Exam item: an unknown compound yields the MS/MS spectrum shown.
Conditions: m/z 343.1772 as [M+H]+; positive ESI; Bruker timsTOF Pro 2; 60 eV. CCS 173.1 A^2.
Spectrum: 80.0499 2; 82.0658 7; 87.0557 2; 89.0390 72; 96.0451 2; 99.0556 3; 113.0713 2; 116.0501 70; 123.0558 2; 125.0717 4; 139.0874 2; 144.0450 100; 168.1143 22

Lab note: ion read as [M+H]+, so M = 343.1772 - 1.0073 = 342.1699 Da.
10 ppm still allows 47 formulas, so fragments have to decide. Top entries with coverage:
C11H22N10OS +0.1 ppm, 100%
C15H23FN4O4 -1.2 ppm, 100%
C18H22N4O3 +2.1 ppm, 100%
C12H23N8O2P +5.2 ppm, 100%
C11H19FN10O2 +6.7 ppm, 100%
Result: C18H22N4O3 (+2.1 ppm, RDBE 10). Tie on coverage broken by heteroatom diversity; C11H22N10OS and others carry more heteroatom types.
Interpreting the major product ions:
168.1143 C8H14N3O+, loss of C10H9NO2
144.0450 C9H6NO+, loss of C9H17N3O2
125.0717 C6H9N2O+, loss of C12H14N2O2
116.0501 C8H6N+, loss of C10H17N3O3
82.0658 C5H8N+, loss of C13H15N3O3
We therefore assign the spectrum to N1(CCOC)C(=O)NC2CN(C(=O)c3cc4ccccc4[nH]3)CCC21, a compound of formula C18H22N4O3.
